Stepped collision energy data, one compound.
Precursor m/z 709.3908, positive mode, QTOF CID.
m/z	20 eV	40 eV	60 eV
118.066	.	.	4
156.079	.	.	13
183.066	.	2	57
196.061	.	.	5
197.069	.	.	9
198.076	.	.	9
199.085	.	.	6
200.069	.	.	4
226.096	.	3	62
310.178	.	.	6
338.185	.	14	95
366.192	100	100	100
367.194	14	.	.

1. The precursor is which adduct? [2M+Na]+
2. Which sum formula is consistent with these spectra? C18H25N5O2
3. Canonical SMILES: CC1CCC(O)(Cn2nnc(CN(C)C(=O)c3ccccc3)n2)CC1
